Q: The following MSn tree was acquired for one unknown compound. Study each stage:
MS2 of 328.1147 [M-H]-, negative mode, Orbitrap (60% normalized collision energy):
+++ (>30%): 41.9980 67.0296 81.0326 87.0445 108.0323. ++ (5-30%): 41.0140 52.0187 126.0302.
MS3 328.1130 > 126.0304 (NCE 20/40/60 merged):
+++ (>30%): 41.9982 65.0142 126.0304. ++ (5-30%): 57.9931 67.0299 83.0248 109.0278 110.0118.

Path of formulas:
C13H18N3O7- -(C9H14O5)-> C4H4N3O2-
1. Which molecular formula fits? C13H19N3O7
2. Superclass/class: Nucleosides, nucleotides, and analogues / Pyrimidine nucleosides
3. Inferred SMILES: CC(C)C(=O)OCC1OC(n2ccc(NO)nc2=O)C(O)C1O
